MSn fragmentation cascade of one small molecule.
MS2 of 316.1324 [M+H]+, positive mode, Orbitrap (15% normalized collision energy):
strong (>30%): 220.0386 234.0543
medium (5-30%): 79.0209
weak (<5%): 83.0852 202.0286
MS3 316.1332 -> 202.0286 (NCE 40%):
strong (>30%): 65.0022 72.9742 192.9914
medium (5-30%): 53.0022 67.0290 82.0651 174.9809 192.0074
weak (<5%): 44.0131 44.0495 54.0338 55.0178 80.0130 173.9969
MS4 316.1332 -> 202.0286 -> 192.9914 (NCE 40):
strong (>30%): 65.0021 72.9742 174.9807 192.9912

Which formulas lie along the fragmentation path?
C13H22N3O4S+ -(C7H14O)-> C6H8N3O3S+
FORMULA: C13H21N3O4S
SMILES: C1CCCC(N(CC)S(=O)(=O)c2cc(C(=O)OC)n[nH]2)C1
